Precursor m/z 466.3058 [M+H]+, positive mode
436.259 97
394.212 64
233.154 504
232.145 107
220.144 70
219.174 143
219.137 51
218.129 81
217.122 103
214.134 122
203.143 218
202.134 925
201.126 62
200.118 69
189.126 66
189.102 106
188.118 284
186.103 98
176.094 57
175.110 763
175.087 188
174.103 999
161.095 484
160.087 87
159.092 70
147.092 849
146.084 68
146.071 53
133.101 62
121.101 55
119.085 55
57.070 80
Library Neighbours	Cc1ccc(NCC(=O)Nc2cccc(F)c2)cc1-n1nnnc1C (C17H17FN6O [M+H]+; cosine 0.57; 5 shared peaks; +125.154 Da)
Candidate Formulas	C28H39N3O3 (-1.3 ppm), C23H48ClN3S2 (+1.5 ppm), C18H40ClF4N7 (+3.3 ppm), C26H44NO4P (-4.9 ppm); 33 CHNOPSFCl formulas within 5 ppm
Formula	C28H39N3O3
Class	Organic oxygen compounds > Organooxygen compounds > Carbonyl compounds
Smiles	Cc1cc2nc(NCCCO)n(CC(=O)c3cc(C(C)(C)C)c(O)c(C(C)(C)C)c3)c2cc1C
Instrument	Orbitrap ID-X
Collision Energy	NCE 75
